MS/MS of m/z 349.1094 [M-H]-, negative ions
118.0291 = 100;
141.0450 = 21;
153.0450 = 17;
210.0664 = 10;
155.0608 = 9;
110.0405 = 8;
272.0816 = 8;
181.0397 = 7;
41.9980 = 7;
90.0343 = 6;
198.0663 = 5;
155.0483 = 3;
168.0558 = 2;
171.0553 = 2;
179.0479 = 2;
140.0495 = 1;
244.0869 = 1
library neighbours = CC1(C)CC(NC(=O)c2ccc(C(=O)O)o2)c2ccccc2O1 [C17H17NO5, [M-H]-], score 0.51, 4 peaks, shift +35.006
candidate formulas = C14H23F5S2 (+1.5 ppm), C12H20FN4O5P (+3.3 ppm), C19H15FN4O2 (-3.5 ppm), C12H20F5N2O2P (-4.5 ppm); 47 CHNOPSFCl formulas within 5 ppm
formula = C19H15FN4O2
fragments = 153.0450 C10H5N2-, 141.0450 C9H5N2-, 118.0291 C7H4NO-
diagnostic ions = 41.9980 = cyanate
smiles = Cc1nnc(-c2ccc3ccn(CC(=O)Nc4ccccc4F)c3c2)o1
instrument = Orbitrap ID-X
collision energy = NCE 60%
